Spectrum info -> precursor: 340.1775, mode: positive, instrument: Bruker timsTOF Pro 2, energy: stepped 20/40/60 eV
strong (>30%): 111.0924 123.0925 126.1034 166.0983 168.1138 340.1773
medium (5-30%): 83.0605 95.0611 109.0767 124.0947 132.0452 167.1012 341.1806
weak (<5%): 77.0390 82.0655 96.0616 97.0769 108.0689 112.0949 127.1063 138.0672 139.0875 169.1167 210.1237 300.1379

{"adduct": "[M+H]+", "neutral_mass": "339.1695", "precursor_ion": "C18H22N5O2+", "fragments": "166.0983 C8H12N3O+, 123.0925 C7H11N2+, 111.0924 C6H11N2+", "formula": "C18H21N5O2", "rdbe": "11", "groups": "nitrile, urea, benzene ring, pyrazole", "smiles": "CCc1nn(C)cc1CNC(=O)N1CC(Oc2ccc(C#N)cc2)C1"}
